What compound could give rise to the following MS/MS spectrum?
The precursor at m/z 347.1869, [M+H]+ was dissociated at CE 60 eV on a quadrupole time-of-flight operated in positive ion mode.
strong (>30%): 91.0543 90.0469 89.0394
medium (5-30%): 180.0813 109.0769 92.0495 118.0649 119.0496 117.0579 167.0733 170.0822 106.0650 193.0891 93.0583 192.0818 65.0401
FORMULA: C21H22N4O
SMILES: Cc1cc(C)n(Cc2cccc(C(=O)NC3CC3c3cccnc3)c2)n1
